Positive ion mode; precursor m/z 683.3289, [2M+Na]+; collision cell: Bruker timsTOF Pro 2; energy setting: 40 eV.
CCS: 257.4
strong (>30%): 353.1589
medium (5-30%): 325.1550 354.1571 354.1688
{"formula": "C17H22N4O3", "fragments": "353.1589 C17H22N4NaO3+", "rdbe": "9"}
